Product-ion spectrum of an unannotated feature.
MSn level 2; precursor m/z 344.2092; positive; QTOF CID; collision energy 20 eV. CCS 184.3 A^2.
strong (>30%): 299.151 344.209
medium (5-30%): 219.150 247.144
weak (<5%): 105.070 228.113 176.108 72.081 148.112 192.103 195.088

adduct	[M+H]+
formula	C18H25N5O2
smiles	CN(C)CCN(CCc1ccccc1)C(=O)C(=O)Nc1ccn(C)n1
